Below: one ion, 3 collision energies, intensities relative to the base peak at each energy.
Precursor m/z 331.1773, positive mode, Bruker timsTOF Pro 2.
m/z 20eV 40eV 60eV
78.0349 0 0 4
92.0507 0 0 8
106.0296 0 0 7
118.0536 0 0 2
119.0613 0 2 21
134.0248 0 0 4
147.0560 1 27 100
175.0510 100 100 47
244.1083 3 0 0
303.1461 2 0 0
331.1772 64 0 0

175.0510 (C9H7N2O2+) dominates at low energy and 147.0560 (C8H7N2O+) at high energy.
{"adduct": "[M+H]+", "formula": "C17H22N4O3", "smiles": "Cn1cc(C(=O)N2CCC(N3CCOCC3)C2)c(-c2ccoc2)n1"}
